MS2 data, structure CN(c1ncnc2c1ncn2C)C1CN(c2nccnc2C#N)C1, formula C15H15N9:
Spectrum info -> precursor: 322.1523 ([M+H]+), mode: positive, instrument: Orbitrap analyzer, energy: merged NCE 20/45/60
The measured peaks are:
97.0395 = 3; 105.0446 = 4; 132.0555 = 8; 133.0508 = 3; 149.0821 = 10; 150.0661 = 4; 159.0664 = 59; 164.0930 = 21; 188.0930 = 46; 190.1086 = 5; 202.1087 = 8; 322.1520 = 100
